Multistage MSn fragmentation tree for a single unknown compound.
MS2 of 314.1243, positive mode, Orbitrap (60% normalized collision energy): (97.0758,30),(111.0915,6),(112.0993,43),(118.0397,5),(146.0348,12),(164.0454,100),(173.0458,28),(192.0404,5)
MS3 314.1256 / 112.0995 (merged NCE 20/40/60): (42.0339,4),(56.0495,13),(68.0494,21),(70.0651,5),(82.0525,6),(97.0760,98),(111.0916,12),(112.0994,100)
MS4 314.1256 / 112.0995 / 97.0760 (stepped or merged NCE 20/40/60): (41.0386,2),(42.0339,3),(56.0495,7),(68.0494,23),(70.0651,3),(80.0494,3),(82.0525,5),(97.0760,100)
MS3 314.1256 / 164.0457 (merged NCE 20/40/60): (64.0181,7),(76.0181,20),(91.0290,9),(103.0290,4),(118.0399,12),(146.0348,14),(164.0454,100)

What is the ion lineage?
C15H16N5O3+, minus C9H4N3O3 gives C6H12N2+, minus CH3 gives C5H9N2+
ADDUCT	[M+H]+
FORMULA	C15H15N5O3
SMILES	O=C(c1cc2c(=O)nc[nH]c2cn1)N1CCN(C2CC2)C(=O)C1
